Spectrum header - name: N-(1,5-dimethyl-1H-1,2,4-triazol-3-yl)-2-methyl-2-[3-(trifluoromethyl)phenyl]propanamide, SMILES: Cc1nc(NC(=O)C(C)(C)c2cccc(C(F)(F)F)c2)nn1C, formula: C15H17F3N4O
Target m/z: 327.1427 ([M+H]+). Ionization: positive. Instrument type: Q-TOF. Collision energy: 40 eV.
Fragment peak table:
peakList = [(112.075, 3), (113.083, 30), (123.067, 18), (139.062, 3), (159.042, 88), (167.067, 17), (187.074, 100), (239.130, 39), (259.137, 2), (279.143, 4), (327.144, 3)]
CCS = 178.7
